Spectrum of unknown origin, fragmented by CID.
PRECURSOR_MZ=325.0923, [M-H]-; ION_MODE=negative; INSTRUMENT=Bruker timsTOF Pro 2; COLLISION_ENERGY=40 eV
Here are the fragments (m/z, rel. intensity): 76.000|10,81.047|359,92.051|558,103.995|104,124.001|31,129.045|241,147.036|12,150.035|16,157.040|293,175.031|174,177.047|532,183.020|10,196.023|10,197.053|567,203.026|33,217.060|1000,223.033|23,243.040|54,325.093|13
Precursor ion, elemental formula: C14H12F3N4O2-. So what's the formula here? C14H13F3N4O2. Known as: 5-methyl-N-{4-[(2,2,2-trifluoroethyl)carbamoyl]phenyl}-1H-pyrazole-4-carboxamide. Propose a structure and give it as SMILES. Cc1[nH]ncc1C(=O)Nc1ccc(C(=O)NCC(F)(F)F)cc1.
